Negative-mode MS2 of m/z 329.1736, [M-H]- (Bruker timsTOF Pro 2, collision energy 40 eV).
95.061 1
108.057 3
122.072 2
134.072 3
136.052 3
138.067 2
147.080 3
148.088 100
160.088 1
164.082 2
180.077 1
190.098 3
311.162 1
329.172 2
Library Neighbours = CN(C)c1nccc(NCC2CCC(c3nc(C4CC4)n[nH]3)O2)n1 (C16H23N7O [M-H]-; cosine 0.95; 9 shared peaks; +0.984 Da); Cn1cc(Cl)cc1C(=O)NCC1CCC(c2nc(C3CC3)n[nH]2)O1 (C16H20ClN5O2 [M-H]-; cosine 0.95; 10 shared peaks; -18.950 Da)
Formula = C16H22N6O2
Fragments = 148.088 C8H10N3-, 134.072 C7H8N3-
Smiles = Cc1nn(C)cc1C(=O)NCC1CCC(c2nc(C3CC3)n[nH]2)O1
Name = N-{[(2R,5S)-5-(3-cyclopropyl-1H-1,2,4-triazol-5-yl)oxolan-2-yl]methyl}-1,3-dimethyl-1H-pyrazole-4-carboxamide
